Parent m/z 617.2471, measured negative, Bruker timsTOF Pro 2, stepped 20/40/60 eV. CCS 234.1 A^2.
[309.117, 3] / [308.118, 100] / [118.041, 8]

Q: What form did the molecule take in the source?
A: [2M-H]-
Q: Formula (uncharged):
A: C13H19N5O2S
Q: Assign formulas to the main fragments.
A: 118.041 C6H4N3-
Q: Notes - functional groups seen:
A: sulfonamide, pyridine
Q: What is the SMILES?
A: N(Cc1nnc2ccccn12)S(=O)(=O)N(C)C(C)C1CC1
